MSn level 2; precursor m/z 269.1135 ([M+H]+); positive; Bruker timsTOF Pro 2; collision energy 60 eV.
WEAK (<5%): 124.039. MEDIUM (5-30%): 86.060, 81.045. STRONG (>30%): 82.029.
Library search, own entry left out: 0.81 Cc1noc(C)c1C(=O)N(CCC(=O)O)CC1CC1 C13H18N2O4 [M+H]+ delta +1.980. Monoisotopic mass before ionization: 268.1059. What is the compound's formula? C12H16N2O5. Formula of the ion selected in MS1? C12H17N2O5+. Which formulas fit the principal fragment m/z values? 86.060 C4H8NO+, 82.029 C4H4NO+, 81.045 C4H5N2+. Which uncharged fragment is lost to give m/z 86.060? C8H9NO4. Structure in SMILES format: C1CN(C(=O)c2c(C)noc2C)C(CC(=O)O)CO1.
